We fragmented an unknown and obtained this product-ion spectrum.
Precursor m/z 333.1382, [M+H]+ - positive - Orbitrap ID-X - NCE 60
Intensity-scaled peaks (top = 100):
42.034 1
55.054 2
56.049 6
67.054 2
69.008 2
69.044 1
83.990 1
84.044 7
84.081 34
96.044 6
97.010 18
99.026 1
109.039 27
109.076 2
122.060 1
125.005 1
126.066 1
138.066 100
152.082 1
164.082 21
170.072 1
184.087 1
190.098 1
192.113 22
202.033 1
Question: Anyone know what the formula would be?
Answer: C16H20N4O2S
Question: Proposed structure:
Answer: O=c1cc(C)[nH]c(N2CCC(NC(=O)Cc3cccs3)CC2)n1
